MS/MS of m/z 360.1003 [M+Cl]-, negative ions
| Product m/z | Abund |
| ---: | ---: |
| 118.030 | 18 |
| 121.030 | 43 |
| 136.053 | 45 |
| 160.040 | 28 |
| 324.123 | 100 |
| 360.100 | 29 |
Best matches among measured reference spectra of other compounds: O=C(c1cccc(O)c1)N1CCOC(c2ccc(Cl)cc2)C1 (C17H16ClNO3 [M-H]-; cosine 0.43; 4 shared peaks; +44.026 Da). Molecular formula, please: C19H19NO4. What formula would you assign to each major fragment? 324.123 C19H18NO4-; 160.040 C9H6NO2-; 121.030 C7H5O2-. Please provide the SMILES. COc1ccc(CCNc2cc(=O)oc3ccccc23)cc1OC. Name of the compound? 4-{[2-(3,4-dimethoxyphenyl)ethyl]amino}-2H-chromen-2-one. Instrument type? Orbitrap ID-X, MSn scans merged into one pseudo-MS2. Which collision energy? stepped or merged NCE 15/20/40/60.
